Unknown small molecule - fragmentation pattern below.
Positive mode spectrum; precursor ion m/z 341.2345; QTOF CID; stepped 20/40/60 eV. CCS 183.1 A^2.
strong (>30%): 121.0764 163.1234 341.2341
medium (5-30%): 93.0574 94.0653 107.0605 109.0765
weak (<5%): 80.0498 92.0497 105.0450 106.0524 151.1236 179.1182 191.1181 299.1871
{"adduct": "[M+H]+", "neutral_mass": "340.2263", "fragments": "299.1871 C17H23N4O+; 179.1182 C10H15N2O+; 163.1234 C10H15N2+; 121.0764 C7H9N2+; 109.0765 C6H9N2+; 107.0605 C6H7N2+; 94.0653 C6H8N+; 93.0574 C6H7N+", "formula": "C20H28N4O", "rdbe": "9", "groups": "amide; aniline nitrogen; benzene ring; pyridine", "smiles": "CC(C)C(=O)Nc1cccc(NCc2ccc(N(C)C(C)C)nc2)c1"}
